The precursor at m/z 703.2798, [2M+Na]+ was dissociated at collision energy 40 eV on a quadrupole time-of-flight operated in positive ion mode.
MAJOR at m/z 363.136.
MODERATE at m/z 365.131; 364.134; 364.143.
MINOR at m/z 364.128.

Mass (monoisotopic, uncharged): 340.1457
Formula: C16H24N2O4S
Precursor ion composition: C32H48N4NaO8S2+
